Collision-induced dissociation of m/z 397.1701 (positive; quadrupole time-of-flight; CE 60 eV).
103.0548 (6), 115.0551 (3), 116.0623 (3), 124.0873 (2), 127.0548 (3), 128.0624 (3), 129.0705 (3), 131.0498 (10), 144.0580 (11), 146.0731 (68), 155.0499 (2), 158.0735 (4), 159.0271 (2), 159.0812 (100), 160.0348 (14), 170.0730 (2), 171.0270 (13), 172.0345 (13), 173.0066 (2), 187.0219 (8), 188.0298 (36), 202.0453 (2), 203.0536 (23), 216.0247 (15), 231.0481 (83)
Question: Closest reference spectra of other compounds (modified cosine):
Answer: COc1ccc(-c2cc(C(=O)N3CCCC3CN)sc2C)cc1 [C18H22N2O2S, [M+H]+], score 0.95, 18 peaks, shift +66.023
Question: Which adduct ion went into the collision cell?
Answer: [M+H]+
Question: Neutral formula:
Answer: C21H24N4O2S
Question: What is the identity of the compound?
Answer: 1-[4-(4-methoxyphenyl)-5-methylthiophene-2-carbonyl]-4-(1-methyl-1H-imidazol-2-yl)piperazine
Question: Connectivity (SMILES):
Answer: COc1ccc(-c2cc(C(=O)N3CCN(c4nccn4C)CC3)sc2C)cc1
